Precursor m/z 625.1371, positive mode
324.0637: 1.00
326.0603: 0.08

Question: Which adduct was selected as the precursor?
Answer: [2M+Na]+
Question: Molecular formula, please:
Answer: C11H15N3O5S
Question: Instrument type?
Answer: Bruker timsTOF Pro 2
Question: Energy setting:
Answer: stepped 20/40/60 eV
Question: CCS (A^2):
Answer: 227.5
